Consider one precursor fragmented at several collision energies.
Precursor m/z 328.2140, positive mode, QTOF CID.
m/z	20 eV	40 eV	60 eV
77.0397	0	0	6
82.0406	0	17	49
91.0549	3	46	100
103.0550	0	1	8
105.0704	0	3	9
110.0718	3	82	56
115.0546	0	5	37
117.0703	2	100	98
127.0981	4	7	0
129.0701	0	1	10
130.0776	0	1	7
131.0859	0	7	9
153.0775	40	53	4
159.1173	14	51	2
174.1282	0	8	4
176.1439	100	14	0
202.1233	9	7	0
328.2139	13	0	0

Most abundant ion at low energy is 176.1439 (C12H18N+); at high energy it is 91.0549 (C7H7+).
Adduct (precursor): [M+H]+
Which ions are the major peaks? 176.1439 C12H18N+; 159.1173 C12H15+; 153.0775 C6H9N4O+; 117.0703 C9H9+; 115.0546 C9H7+; 110.0718 C5H8N3+; 91.0549 C7H7+; 82.0406 C3H4N3+
Which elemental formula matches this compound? C18H25N5O
Translate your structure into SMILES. CCn1ncnc1CNC(=O)N1CC(C)(C)CC1c1ccccc1
